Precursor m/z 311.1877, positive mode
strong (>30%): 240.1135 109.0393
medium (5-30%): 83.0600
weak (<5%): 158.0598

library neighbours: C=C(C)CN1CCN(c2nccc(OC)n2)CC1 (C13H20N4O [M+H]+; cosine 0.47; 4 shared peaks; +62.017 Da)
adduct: [M+H]+
neutral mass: 310.1794
formula: C18H22N4O
groups: amide; secondary amine; benzene ring; pyrazole
smiles: Cn1cc(C(=O)Nc2ccc(C3CC3NCC3CC3)cc2)cn1
instrument: Orbitrap ID-X
collision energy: NCE 20%
